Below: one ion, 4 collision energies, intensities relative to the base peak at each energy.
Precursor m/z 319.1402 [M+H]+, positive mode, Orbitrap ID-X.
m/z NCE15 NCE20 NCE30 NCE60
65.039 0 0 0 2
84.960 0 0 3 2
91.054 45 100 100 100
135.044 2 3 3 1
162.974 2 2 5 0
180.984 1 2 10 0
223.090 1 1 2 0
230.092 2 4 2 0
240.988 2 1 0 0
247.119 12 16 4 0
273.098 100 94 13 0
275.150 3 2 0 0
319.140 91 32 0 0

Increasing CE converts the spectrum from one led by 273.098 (C13H13N4O3+) to one led by 91.054 (C7H7+).
fragments	273.098 C13H13N4O3+; 247.119 C12H15N4O2+; 91.054 C7H7+
formula	C15H18N4O4
smiles	CCOC(=O)N(C)c1c(N)n(Cc2ccccc2)c(=O)[nH]c1=O
name	ethyl 6-amino-1-benzyl-2,4-dioxo-1,2,3,4-tetrahydro-5-pyrimidinyl(methyl)carbamate
